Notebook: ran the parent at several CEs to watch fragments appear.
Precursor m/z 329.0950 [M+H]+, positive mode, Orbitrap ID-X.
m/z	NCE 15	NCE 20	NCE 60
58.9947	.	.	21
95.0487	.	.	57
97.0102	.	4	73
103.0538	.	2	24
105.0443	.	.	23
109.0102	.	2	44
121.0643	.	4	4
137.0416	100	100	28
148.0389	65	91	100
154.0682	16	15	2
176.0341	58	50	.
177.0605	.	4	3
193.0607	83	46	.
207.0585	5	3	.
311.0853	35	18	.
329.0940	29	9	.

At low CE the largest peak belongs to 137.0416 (C8H9S+); by high CE, 148.0389 (C8H6NO2+) is largest.
1. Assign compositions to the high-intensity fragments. 311.0853 C17H15N2O2S+; 193.0607 C9H9N2O3+; 176.0341 C9H6NO3+; 154.0682 C8H12NS+; 148.0389 C8H6NO2+; 137.0416 C8H9S+; 109.0102 C6H5S+; 97.0102 C5H5S+
2. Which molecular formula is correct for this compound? C17H16N2O3S
3. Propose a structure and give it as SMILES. O=C(Cn1c(=O)oc2ccccc21)NCC1(c2ccsc2)CC1
